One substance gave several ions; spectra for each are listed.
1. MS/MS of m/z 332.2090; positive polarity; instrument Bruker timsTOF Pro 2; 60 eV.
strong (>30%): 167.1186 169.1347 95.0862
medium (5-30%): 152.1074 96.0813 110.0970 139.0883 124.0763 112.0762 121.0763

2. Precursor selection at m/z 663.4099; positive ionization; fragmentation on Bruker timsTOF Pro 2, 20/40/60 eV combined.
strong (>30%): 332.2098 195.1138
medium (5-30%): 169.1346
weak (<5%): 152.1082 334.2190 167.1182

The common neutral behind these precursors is 331.2017 from 332.2090 as [M+H]+; 331.2013 from 663.4099 as [2M+H]+.
Q: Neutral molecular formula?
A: C17H25N5O2
Q: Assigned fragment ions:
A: from the [2M+H]+ precursor, 332.2098 C17H26N5O2+; 195.1138 C10H15N2O2+; 169.1346 C9H17N2O+; 152.1082 C9H14NO+
Q: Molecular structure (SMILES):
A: CN1CCC2(CCN(C(=O)NC3CCc4[nH]ncc4C3)CC2)C1=O
